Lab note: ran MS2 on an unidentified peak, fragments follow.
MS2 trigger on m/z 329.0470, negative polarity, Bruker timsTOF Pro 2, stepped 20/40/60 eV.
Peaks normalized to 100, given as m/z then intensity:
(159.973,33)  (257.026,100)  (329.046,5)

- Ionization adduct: [M-H]-
- Formula: C14H16Cl2N2O3
- Give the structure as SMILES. O=C(O)CCN1CCCC1C(=O)Nc1cc(Cl)cc(Cl)c1
